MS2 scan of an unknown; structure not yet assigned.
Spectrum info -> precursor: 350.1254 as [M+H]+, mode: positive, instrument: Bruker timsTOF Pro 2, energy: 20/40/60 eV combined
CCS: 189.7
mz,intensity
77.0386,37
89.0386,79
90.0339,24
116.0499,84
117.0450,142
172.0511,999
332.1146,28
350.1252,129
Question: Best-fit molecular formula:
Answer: C18H15N5O3
Question: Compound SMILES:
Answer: CC1Oc2ccc(NC(=O)c3cnn(-c4ccccc4)n3)cc2NC1=O
